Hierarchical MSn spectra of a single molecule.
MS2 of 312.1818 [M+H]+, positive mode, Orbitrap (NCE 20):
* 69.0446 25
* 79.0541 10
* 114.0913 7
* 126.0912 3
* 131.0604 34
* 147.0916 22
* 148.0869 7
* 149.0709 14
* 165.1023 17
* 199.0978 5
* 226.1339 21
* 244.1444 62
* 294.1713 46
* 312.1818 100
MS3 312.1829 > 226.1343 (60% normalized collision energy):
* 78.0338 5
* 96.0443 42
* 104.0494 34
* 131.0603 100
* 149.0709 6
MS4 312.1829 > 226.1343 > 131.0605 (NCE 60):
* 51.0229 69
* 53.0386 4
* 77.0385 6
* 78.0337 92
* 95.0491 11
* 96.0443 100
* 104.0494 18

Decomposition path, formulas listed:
C17H22N5O+ -(C3H6N2O)-> C14H16N3+ -(C6H9N)-> C8H7N2+
Question: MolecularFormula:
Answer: C17H21N5O
Question: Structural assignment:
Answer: C1(O)CC(Cn2cccn2)CC1NCc1cc2ccccn2n1
